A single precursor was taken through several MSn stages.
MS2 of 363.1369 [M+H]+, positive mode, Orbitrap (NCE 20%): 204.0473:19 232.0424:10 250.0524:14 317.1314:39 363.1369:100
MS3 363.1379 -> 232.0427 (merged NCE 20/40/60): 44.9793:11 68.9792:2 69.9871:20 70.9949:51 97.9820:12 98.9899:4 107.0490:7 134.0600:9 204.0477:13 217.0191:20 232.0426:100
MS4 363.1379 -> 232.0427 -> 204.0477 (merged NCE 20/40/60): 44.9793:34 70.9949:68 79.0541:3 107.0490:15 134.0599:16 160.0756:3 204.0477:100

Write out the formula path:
C18H23N2O4S+ -(C6H13NO2)-> C12H10NO2S+ -(CO)-> C11H10NOS+
FORMULA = C18H22N2O4S
SMILES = COc1ccccc1-c1nc(CC(=O)NC(CC(C)C)C(=O)O)cs1
